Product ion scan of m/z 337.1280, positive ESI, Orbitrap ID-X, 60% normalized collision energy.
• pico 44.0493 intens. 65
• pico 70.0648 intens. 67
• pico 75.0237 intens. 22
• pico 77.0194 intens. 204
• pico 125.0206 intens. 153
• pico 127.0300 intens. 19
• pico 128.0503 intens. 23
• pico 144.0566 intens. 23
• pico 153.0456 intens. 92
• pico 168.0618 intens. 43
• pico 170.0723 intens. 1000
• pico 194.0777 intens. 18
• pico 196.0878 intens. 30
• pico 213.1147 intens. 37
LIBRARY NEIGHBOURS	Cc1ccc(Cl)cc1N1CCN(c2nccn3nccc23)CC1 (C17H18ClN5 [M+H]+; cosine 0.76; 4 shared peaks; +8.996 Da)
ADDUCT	[M+H]+
NEUTRAL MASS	336.1209
FORMULA	C13H16F4N4O2
SMILES	Cc1nc(N2CCN(C(=O)CCC(F)(F)F)CC2)[nH]c(=O)c1F
NAME	5-fluoro-6-methyl-2-[4-(4,4,4-trifluorobutanoyl)piperazin-1-yl]-3,4-dihydropyrimidin-4-one
